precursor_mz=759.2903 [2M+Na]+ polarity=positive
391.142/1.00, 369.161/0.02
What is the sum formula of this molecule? C16H24N4O4S. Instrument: Bruker timsTOF Pro 2. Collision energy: 20 eV. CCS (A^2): 267.2.
